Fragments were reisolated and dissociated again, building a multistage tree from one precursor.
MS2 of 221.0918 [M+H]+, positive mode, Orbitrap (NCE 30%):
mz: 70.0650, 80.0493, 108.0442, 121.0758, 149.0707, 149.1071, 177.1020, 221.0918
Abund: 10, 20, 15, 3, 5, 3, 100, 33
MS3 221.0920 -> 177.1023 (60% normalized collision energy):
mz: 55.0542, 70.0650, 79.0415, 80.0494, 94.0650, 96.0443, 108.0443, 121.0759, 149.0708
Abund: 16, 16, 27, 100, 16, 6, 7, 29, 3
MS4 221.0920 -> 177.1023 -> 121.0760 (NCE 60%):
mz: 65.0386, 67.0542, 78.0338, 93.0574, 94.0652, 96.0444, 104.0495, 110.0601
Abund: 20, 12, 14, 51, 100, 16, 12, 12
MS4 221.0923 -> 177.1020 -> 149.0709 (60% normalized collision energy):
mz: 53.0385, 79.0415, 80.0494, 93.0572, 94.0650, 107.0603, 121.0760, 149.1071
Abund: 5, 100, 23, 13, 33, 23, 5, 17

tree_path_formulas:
C11H13N2O3+ -(CO2)-> C10H13N2O+ -(C3H4O)-> C7H9N2+
C11H13N2O3+ -(CO2)-> C10H13N2O+ -(C2H4)-> C8H9N2O+
Question: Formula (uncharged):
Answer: C11H12N2O3
Question: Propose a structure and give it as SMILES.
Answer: O=C(O)C1CCCN1C(=O)c1ccncc1
